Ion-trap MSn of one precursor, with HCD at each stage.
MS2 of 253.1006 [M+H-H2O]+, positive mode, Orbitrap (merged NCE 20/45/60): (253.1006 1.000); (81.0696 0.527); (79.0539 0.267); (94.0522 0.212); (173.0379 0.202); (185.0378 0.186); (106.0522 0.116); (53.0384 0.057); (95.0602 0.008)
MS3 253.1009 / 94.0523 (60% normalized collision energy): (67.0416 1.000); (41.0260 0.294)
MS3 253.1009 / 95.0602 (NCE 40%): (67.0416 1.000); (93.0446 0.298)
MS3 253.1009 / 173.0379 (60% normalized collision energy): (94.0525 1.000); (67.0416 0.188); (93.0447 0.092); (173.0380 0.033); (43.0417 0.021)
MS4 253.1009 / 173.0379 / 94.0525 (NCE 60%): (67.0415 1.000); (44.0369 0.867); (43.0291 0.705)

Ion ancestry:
C12H17N2O2S+, minus C7H11O2S gives C5H6N2+
C12H17N2O2S+, minus C7H10O2S gives C5H7N2+
C12H17N2O2S+, minus C6H8 gives C6H9N2O2S+, minus CH3O2S gives C5H6N2+
formula	C12H18N2O3S
smiles	CS(=O)(=O)c1ccc(NCC2(O)CCCC2)nc1
